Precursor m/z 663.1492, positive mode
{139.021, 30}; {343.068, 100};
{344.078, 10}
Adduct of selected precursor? [2M+Na]+. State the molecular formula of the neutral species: C13H15F3N2O2S. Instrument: Bruker timsTOF Pro 2. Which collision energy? 60 eV. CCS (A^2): 238.9.
